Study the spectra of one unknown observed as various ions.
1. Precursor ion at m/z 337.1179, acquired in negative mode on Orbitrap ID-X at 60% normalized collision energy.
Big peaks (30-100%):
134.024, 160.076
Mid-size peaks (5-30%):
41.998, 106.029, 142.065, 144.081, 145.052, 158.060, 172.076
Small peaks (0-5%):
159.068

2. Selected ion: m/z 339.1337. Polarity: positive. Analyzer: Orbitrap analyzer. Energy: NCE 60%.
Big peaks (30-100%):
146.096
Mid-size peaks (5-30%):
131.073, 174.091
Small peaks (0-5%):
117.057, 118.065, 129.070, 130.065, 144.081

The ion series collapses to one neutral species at 338.1252 from 337.1179 as [M-H]-; 338.1264 from 339.1337 as [M+H]+.
FORMULA	C19H18N2O4
FRAGMENTS	from the [M-H]- precursor, 160.076 C10H10NO-, 158.060 C10H8NO-, 145.052 C9H7NO-, 134.024 C7H4NO2-, 41.998 CNO-
SMILES	CC1(C)C(=O)N(CC(=O)Nc2ccc3c(c2)OCO3)c2ccccc21
NAME	N-(2H-1,3-BENZODIOXOL-5-YL)-2-(3,3-DIMETHYL-2-OXO-2,3-DIHYDRO-1H-INDOL-1-YL)ACETAMIDE
